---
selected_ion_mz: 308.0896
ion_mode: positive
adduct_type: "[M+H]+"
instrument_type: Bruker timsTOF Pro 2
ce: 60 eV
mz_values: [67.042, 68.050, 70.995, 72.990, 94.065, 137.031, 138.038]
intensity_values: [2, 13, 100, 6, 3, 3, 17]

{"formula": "C14H17N3OS2", "rdbe": "8", "smiles": "CCCc1cc(O)nc(SCc2csc(C3CC3)n2)n1"}
